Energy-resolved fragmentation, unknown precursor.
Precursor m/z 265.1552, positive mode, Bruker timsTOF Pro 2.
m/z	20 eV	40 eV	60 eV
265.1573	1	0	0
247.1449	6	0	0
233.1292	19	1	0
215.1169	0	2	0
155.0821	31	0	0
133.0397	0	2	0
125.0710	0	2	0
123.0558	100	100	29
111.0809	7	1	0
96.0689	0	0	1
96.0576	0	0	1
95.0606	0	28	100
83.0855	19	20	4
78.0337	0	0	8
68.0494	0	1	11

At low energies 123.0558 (C6H7N2O+) dominates the spectrum; 95.0606 (C5H7N2+) does so at high energies.
ADDUCT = [M+H]+
FRAGMENTS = 233.1292 C13H17N2O2+; 155.0821 C7H11N2O2+; 123.0558 C6H7N2O+; 95.0606 C5H7N2+; 83.0855 C6H11+; 68.0494 C4H6N+
FORMULA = C14H20N2O3
NAME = methyl 3-(2-cyclopentylacetamido)-5-methyl-1H-pyrrole-2-carboxylate
SMILES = COC(=O)c1[nH]c(C)cc1NC(=O)CC1CCCC1
